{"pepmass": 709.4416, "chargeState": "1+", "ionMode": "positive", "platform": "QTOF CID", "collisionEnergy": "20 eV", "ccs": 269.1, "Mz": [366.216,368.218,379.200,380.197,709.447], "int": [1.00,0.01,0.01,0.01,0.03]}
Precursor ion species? [2M+Na]+
From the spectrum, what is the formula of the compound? C20H29N3O2
Give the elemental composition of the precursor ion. C40H58N6NaO4+
Annotate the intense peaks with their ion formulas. 366.216 C20H29N3NaO2+
